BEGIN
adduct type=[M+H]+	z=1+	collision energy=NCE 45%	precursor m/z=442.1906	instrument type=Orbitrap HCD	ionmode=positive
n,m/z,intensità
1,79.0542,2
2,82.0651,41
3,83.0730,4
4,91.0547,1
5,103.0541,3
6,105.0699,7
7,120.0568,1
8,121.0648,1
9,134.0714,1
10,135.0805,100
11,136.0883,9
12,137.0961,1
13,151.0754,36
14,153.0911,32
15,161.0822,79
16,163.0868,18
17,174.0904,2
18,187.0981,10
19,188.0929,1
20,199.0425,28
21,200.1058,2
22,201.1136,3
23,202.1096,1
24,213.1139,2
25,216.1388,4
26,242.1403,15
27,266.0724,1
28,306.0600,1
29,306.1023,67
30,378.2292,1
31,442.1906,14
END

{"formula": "C22H27N5O3S", "groups": "methoxy; sulfonamide; benzene ring; piperidine", "smiles": "COc1cc(C)c(S(=O)(=O)N2CCC(c3nnc4ccc(C5CC5)nn34)CC2)cc1C"}
